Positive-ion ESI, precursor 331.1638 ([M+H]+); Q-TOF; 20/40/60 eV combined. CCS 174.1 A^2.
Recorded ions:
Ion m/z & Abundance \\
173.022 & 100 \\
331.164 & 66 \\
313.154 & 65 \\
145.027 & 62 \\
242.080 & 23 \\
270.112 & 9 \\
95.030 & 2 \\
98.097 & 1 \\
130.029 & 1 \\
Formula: C16H21F3N2O2
Name: 2-methyl-1-{4-[2-(trifluoromethyl)benzoyl]piperazin-1-yl}propan-2-ol
Smiles: CC(C)(O)CN1CCN(C(=O)c2ccccc2C(F)(F)F)CC1
